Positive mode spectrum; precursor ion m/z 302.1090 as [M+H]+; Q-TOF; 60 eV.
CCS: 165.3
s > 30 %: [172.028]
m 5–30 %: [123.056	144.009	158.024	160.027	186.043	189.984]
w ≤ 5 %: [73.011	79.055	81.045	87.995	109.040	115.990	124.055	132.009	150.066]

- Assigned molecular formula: C13H20ClN3OS
- Putative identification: 4-chloro-5-(2,2-diethylthiomorpholin-4-yl)-2-methyl-2,3-dihydropyridazin-3-one
- Candidate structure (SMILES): CCC1(CC)CN(c2cnn(C)c(=O)c2Cl)CCS1
